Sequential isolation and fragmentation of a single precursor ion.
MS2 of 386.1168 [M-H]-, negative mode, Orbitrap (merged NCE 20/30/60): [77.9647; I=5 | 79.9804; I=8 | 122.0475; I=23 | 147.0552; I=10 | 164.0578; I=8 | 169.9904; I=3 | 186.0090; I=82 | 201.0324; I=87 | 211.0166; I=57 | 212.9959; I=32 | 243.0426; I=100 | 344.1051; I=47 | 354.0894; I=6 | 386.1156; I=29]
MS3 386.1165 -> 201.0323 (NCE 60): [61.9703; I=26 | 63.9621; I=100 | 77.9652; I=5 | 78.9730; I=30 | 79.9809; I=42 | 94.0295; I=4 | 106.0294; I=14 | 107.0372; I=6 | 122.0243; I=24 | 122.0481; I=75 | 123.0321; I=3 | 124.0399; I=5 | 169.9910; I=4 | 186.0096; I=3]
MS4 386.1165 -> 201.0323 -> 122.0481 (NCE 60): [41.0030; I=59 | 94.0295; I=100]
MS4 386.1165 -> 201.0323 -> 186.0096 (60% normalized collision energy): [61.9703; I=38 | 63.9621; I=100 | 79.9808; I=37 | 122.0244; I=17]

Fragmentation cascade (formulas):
C19H20N3O4S- -(C12H11NO)-> C7H9N2O3S- -(CH3)-> C6H6N2O3S-
Q: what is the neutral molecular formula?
C19H21N3O4S
Propose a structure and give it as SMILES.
COc1ccc(S(=O)(=O)NCCc2c[nH]c3ccccc23)cc1NC(C)=O
